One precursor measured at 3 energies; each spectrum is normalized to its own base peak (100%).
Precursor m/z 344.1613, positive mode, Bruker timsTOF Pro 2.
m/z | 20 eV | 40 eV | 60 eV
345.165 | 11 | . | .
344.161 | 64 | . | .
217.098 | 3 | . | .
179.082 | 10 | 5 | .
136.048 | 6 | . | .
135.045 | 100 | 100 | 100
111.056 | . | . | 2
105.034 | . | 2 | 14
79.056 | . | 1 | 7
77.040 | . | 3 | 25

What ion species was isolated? [M+H]+
Formula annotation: C18H21N3O4
Library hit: (2R,3R)-N-[(1,3-dioxaindan-5-yl)methyl]-N-methyl-2-(1-methyl-1H-imidazol-2-yl)oxolane-3-carboxamide
What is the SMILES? n1(C)ccnc1C1OCCC1C(=O)N(C)Cc1ccc2c(c1)OCO2
